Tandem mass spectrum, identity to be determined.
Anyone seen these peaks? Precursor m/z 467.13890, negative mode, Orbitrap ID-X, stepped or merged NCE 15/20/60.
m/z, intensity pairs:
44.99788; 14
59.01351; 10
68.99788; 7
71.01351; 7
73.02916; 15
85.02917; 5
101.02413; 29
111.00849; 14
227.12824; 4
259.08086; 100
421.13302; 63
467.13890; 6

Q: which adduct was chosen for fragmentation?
[M+HCOO]-
Characteristic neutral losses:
CH2O2 (formic acid from the adduct) to 421.13302
Identify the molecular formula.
C17H26O12
Rings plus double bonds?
5
Which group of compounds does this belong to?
Terpene glycosides
Classify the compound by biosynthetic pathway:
Terpenoids > Monoterpenoids
Propose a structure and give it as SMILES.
C1(OC2OC(CO)C(O)C(O)C2O)OC=C(C(=O)OC)C2C(O)C(O)C(C)(O)C12
Which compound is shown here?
Lamalbid
What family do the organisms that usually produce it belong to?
Lamiaceae
